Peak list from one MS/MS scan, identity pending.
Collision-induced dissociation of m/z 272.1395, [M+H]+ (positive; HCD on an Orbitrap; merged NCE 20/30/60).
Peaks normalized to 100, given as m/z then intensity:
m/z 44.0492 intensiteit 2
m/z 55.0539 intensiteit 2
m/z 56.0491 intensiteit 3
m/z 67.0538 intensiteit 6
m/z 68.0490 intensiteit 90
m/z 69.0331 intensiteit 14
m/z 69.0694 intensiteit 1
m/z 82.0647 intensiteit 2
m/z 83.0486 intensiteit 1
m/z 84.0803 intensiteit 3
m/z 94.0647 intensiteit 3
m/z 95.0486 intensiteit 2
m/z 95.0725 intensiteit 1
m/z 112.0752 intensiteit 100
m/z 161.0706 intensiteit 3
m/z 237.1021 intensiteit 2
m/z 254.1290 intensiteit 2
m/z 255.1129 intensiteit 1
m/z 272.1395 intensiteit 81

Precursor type [M+H]+; M(neutral) = 272.1395 - 1.0073 = 271.1322 Da.
Of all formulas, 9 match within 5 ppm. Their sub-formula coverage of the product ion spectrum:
C15H17N3O2 +0.5 ppm, 99%
C12H18FN3O3 -3.7 ppm, 98%
C10H18ClN7 +3.7 ppm, 49%
Since C15H17N3O2 explains more fragment intensity than any rival, it was chosen (+0.5 ppm, RDBE 9).
My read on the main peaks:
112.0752 C6H10NO+, loss of C9H8N2O
94.0647 C6H8N+, loss of C9H10N2O2
69.0331 C4H5O+, loss of C11H13N3O
68.0490 C4H6N+, loss of C11H12N2O2
67.0538 C5H7+, loss of C10H11N3O2
56.0491 C3H6N+, loss of C12H12N2O2
Structural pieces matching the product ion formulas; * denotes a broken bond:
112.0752 *C(=O)CC1CCNC1
94.0647 *Nc1cccc(*)c1
68.0490 *C1CCNC1
56.0491 *CCNC*
Note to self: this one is N(C(=O)CC1CCNC1)c1cccc(-c2cnco2)c1, C15H17N3O2.
